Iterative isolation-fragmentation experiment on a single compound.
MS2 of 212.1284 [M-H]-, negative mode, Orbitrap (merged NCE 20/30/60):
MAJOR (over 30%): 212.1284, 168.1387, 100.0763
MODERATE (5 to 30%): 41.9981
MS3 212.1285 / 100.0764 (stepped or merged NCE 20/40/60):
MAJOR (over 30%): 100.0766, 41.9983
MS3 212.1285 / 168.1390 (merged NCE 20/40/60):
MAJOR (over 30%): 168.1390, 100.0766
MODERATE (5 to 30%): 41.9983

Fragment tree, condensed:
C11H18NO3-, minus C6H8O2 gives C5H10NO-
C11H18NO3-, minus CO2 gives C10H18NO-
Which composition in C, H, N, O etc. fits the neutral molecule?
C11H19NO3
In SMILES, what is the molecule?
C(C)(C)(C)C(=O)N1CCCC(C(=O)O)C1
What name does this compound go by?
1-(2,2-dimethylpropanoyl)piperidine-3-carboxylic acid
